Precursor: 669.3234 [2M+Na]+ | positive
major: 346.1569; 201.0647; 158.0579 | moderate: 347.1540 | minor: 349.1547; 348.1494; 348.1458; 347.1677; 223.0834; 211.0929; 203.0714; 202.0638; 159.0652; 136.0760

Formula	C16H25N3O2S
Groups	urea, thioether, pyridine
Smiles	Cc1cc(C)c(CNC(=O)N2CCSC(C(C)C)C2)c(=O)[nH]1
Name	N-[(4,6-dimethyl-2-oxo-1,2-dihydropyridin-3-yl)methyl]-2-(propan-2-yl)thiomorpholine-4-carboxamide
Instrument	Bruker timsTOF Pro 2
Collision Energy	60 eV
Ccs	254.0
